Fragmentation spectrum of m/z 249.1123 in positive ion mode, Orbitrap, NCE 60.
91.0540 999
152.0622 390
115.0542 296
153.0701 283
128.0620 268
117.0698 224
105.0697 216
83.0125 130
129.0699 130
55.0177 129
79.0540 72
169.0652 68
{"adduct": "[M+H]+", "neutral_mass": "248.1049", "formula": "C14H16O4", "class": "Kavalactones", "np_class": "Shikimates and Phenylpropanoids / Styrylpyrones / Kavalactones and derivatives", "groups": "lactone; alcohol; methoxy; benzene ring", "smiles": "COC1=CC(=O)OC(CCc2ccccc2)C1O", "name": "(+)-Dihydrokawain-5-ol"}
